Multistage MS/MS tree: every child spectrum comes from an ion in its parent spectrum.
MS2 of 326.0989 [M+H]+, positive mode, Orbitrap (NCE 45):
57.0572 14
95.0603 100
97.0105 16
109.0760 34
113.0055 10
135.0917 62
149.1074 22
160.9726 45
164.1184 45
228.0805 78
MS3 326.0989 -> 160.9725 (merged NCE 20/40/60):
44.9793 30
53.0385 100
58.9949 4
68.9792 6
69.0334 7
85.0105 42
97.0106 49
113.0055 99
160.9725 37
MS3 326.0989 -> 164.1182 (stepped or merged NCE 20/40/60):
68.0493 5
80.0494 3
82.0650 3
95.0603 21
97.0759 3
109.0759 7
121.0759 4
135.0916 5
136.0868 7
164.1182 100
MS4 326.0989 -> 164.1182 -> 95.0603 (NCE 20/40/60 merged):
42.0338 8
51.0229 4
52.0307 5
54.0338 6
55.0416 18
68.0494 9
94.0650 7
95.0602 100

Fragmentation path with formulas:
C14H20N3O2S2+ -(C9H15N3)-> C5H5O2S2+
C14H20N3O2S2+ -(C5H6O2S2)-> C9H14N3+ -(C4H7N)-> C5H7N2+
What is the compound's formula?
C14H19N3O2S2
Proposed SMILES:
Cc1ccc(S(=O)(=O)N2CCCC(c3ccn(C)n3)C2)s1
